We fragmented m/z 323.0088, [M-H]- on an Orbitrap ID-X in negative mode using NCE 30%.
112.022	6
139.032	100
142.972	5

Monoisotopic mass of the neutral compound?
324.0158
Which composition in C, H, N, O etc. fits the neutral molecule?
C14H13ClN2OS2
Which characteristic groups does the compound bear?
amide; thioether; benzene ring; thiazole; aryl chloride
Structure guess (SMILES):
O=C(CSc1ccc(Cl)cc1)Nc1nc2c(s1)CCC2
